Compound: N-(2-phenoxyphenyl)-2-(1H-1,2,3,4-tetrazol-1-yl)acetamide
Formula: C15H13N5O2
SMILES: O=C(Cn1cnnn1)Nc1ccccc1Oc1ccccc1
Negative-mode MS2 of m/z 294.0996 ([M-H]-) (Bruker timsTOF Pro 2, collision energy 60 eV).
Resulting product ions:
mz_values = [93.0353, 107.0378, 118.0302, 166.0653, 182.0612, 184.0775]
intensity_values = [0.08, 1.00, 0.05, 0.04, 0.04, 0.39]
